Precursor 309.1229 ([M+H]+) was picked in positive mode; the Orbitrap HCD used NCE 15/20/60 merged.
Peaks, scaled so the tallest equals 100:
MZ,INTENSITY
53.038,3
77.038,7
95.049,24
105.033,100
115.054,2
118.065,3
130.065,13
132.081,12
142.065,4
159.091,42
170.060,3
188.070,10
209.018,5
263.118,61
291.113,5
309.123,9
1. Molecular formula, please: C18H16N2O3
2. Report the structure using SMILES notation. O=C(NC(Cc1c[nH]c2ccccc12)C(=O)O)c1ccccc1
3. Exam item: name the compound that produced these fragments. N-benzoyltryptophan
